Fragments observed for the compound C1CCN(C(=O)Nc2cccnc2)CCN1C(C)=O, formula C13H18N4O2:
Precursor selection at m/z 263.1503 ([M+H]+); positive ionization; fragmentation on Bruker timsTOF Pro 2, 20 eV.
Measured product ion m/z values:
<pre>
100.076, 14 C5H10NO+
101.107, 6 C5H13N2+
121.040, 92 C6H5N2O+
127.087, 37 C6H11N2O+
143.118, 100 C7H15N2O+
169.097, 16 C8H13N2O2+
263.151, 81 C13H19N4O2+
</pre>
Ion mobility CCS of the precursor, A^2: 157.6
